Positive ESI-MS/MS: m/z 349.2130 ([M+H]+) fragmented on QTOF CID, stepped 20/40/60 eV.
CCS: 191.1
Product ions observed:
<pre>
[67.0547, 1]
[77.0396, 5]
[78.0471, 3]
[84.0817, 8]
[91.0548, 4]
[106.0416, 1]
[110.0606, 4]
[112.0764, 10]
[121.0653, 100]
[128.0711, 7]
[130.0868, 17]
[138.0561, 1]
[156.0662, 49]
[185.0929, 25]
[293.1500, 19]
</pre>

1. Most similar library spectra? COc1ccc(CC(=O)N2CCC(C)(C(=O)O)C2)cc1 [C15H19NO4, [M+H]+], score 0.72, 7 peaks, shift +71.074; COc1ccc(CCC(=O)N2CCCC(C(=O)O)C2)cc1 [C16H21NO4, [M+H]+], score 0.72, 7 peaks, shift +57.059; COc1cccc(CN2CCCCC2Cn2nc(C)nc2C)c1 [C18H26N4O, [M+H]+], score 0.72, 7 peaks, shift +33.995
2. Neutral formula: C19H28N2O4
3. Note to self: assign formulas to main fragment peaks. 293.1500 C15H21N2O4+, 185.0929 C8H13N2O3+, 156.0662 C7H10NO3+, 130.0868 C6H12NO2+, 121.0653 C8H9O+
4. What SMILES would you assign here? COc1ccc(CNC(=O)N2CCC(C(=O)OC(C)(C)C)CC2)cc1
